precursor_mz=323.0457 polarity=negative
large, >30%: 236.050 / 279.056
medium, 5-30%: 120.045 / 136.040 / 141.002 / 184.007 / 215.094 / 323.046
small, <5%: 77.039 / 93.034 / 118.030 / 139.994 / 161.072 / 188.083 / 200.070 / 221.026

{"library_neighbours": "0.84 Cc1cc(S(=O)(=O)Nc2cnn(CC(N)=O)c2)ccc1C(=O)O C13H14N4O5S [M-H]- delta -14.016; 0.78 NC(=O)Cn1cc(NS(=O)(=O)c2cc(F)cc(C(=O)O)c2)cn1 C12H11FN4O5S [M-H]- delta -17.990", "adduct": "[M-H]-", "formula": "C12H12N4O5S", "smiles": "Cn1ncc(NS(=O)(=O)c2ccc(C(N)=O)cc2)c1C(=O)O", "name": "4-(4-carbamoylbenzenesulfonamido)-1-methyl-1H-pyrazole-5-carboxylic acid", "instrument": "Bruker timsTOF Pro 2", "collision_energy": "20/40/60 eV combined", "ccs": "158.1"}
